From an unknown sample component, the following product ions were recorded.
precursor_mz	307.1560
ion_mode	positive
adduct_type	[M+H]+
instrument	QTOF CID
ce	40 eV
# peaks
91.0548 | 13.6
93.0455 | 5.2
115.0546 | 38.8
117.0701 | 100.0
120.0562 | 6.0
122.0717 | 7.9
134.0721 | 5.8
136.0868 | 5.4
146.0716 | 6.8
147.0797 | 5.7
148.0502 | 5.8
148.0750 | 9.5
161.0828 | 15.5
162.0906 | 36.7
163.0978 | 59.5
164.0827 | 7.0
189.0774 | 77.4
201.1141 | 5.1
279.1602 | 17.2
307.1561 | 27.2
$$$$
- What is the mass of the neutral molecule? 306.1481
- Annotated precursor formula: C18H19N4O+
- Identify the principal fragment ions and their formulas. 189.0774 C9H9N4O+, 163.0978 C8H11N4+, 162.0906 C10H12NO+, 117.0701 C9H9+, 115.0546 C9H7+
- Fragment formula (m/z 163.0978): C8H11N4+
- The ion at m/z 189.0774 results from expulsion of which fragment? C9H10
- Suggest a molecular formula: C18H18N4O
- How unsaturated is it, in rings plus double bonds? 12
- What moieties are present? amide, benzene ring, pyridine, pyrazole
- Candidate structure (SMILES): Cc1nn(C)c2ncc(NC(=O)C3(c4ccccc4)CC3)cc12
